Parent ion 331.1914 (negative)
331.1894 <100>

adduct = [M-H]-
candidate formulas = C20H28O4 (-0.2 ppm), C18H30F2OS (+0.4 ppm), C15H29ClN4O2 (+2.3 ppm); 13 CHNOPSFCl formulas within 5 ppm
formula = C20H28O4
rdbe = 7
instrument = Orbitrap ID-X
collision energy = 20% (normalized)
